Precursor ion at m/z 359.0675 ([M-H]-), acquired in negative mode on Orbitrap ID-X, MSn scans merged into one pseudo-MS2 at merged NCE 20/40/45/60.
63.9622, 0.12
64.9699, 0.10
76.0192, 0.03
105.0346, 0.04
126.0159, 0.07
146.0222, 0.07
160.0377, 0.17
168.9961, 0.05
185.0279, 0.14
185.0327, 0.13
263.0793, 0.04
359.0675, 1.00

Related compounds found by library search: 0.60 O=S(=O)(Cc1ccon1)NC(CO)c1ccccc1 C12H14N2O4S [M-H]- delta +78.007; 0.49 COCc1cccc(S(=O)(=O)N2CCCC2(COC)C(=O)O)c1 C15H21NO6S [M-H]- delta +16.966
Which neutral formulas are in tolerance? C11H22FN2O4PS2 (+1.4 ppm), C15H15F3N2O3S (-2.1 ppm), C18H17O6P (-4.2 ppm); 73 CHNOPSFCl formulas within 5 ppm
Formula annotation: C15H15F3N2O3S
Elemental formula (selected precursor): C15H14F3N2O3S-
Anyone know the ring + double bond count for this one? 8
Putative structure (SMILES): COCc1ccccc1S(=O)(=O)NCc1cccc(C(F)(F)F)n1
